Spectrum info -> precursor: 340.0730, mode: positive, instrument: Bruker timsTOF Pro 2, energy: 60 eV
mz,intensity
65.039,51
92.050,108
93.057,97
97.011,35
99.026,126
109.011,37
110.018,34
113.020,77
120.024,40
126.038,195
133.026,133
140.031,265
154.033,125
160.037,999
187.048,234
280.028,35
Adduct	[M+H]+
Formula	C15H12F3N3OS
Smiles	Cc1sc2nc(Cc3ccc(C(F)(F)F)cn3)[nH]c(=O)c2c1C
